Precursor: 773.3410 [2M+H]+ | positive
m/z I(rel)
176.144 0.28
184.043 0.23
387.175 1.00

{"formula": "C21H26N2O3S", "smiles": "CS(=O)(=O)c1ccc(NCC(=O)N2CCC(Cc3ccccc3)CC2)cc1", "instrument": "Bruker timsTOF Pro 2", "collision_energy": "stepped 20/40/60 eV", "ccs": "285.2"}
